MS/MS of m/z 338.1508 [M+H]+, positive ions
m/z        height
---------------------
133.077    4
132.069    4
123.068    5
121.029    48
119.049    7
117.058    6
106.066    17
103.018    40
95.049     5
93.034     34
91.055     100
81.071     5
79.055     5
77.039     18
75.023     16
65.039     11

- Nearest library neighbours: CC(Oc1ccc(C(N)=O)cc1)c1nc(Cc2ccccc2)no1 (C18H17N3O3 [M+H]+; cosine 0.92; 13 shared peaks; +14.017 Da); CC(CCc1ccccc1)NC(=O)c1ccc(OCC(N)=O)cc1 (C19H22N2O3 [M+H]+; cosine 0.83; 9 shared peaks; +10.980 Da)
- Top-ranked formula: C19H19N3O3
- Fragment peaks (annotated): 121.029 C7H5O2+, 106.066 C7H8N+, 103.018 C7H3O+, 93.034 C6H5O+, 91.055 C7H7+, 77.039 C6H5+, 75.023 C6H3+, 65.039 C5H5+
- Any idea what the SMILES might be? CNC(=O)c1ccc(OC(C)c2nc(Cc3ccccc3)no2)cc1
- Identity: 4-[1-(3-benzyl-1,2,4-oxadiazol-5-yl)ethoxy]-N-methylbenzamide
- Instrument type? Bruker timsTOF Pro 2
- Which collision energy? 60 eV
- CCS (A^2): 175.1
